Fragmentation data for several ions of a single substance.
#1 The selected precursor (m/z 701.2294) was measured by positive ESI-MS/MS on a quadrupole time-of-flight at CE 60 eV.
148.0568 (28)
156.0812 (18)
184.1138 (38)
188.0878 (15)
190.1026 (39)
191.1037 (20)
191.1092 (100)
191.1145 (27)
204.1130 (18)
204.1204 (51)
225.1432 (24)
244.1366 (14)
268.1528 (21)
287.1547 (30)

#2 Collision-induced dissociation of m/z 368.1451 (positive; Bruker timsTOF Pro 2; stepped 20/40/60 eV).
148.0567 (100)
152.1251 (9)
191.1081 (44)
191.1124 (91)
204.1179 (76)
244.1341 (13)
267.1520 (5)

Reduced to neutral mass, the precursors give 350.1111 from 701.2294 as [2M+H]+; 350.1113 from 368.1451 as [M+NH4]+.
{"formula": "C17H19FN2O3S", "fragments": "from the [M+NH4]+ precursor, 148.0567 C9H7FN+", "smiles": "Cc1cc(CS(=O)(=O)N2CC3(CCCC3)c3cccc(F)c32)no1"}
